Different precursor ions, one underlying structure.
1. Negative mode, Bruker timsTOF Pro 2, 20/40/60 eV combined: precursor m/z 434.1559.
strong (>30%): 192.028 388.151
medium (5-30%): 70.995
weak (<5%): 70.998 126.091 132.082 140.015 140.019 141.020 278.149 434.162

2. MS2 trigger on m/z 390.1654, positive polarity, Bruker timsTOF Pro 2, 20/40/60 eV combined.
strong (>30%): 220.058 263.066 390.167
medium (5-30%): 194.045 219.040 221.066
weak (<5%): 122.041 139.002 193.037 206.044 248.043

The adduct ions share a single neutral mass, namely 389.1577 from 434.1559 as [M+HCOO]-, 389.1581 from 390.1654 as [M+H]+.
From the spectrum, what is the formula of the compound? C20H24FN3O2S
Peak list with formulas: from the [M+HCOO]- precursor, 388.151 C20H23FN3O2S-; 192.028 C10H7FNS-; 126.091 C7H12NO-
Structural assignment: c1(C)nc(-c2ccc(F)cc2)sc1C(C)NC(=O)N1CCOC2(CCC2)C1
